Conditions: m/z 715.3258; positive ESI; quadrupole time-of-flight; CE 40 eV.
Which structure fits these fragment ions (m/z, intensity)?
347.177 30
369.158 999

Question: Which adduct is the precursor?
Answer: [2M+Na]+
Question: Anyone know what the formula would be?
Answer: C22H22N2O2
Question: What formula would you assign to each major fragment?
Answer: 369.158 C22H22N2NaO2+
